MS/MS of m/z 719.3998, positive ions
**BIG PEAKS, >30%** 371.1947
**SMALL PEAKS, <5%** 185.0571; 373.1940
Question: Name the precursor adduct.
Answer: [2M+Na]+
Question: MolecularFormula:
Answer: C19H28N2O4
Question: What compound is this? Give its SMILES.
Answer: CN(C)CC1CN(C(=O)COc2cccc3c2OC(C)(C)C3)CCO1
Question: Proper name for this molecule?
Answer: 2-[(2,2-dimethyl-2,3-dihydro-1-benzofuran-7-yl)oxy]-1-{2-[(dimethylamino)methyl]morpholin-4-yl}ethan-1-one
Question: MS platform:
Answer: Bruker timsTOF Pro 2
Question: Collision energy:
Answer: stepped 20/40/60 eV
Question: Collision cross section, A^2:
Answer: 274.5
